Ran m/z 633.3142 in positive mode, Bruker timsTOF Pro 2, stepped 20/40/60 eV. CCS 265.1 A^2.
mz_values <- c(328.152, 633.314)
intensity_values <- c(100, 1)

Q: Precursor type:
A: [2M+Na]+
Q: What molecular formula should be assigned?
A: C17H23NO4
Q: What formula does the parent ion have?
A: C34H46N2NaO8+
Q: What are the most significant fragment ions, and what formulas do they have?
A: 328.152 C17H23NNaO4+
